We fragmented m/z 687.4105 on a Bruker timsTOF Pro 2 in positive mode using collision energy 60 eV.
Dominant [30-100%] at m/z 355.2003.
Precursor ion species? [2M+Na]+. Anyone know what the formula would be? C19H28N2O3.
